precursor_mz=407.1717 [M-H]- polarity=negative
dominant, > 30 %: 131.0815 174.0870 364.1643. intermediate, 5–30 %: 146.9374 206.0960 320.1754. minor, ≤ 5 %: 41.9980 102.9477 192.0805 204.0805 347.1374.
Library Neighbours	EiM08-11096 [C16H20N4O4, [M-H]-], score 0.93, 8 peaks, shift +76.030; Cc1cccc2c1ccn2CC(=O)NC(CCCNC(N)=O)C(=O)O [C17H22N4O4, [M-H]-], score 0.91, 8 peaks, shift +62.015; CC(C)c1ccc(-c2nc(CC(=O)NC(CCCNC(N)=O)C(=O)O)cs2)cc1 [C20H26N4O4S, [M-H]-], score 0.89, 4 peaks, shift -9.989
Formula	C22H24N4O4
Neutral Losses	CHNO (isocyanic acid) to 364.1643
Diagnostic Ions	41.9980 = cyanate
Groups	carboxylic acid; amide; urea; benzene ring; indole
Smiles	c1ccccc1-c1cc2ccccc2n1CC(=O)NC(CCCNC(N)=O)C(=O)O
Name	EiM08-07336
Instrument	Orbitrap ID-X
Collision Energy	NCE 30%
